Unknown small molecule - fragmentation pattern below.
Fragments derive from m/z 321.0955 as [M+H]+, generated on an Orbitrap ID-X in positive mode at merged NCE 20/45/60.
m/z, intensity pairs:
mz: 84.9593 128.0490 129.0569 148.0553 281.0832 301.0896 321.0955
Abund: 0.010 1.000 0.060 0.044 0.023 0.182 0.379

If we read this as [M+H]+, the neutral should be 321.0955 - 1.0073 = 320.0882 Da.
Mass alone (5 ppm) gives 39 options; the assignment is C15H11F3N4O, error -0.9 ppm, RDBE 11.
Which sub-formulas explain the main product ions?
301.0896 C15H11F2N4O+, loss of hydrogen fluoride (FH)
128.0490 C9H6N+, loss of C6H6F3N3O
Each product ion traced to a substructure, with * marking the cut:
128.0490 *c1ccc2ncccc2c1
Assigned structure C(=O)(Nc1cn(C)nc1C(F)(F)F)c1ccc2ncccc2c1; molecular formula C15H11F3N4O.
